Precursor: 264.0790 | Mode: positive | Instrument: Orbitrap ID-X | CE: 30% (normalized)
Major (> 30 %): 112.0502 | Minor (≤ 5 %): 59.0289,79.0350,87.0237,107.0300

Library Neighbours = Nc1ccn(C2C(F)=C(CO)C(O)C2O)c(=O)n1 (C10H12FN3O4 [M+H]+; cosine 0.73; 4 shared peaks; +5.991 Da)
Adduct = [M+H]+
Neutral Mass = 263.0718
Candidate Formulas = C9H11F2N3O4 (-0.1 ppm), C7H14ClN7S (-1.0 ppm), C6H12F3N3O5 (-4.5 ppm); 14 CHNOPSFCl formulas within 5 ppm
Formula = C9H11F2N3O4
Precursor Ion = C9H12F2N3O4+
Smiles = Nc1ccn(C2OC(CO)C(O)C2(F)F)c(=O)n1
Name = gemcitabine
Main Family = Trichocomaceae
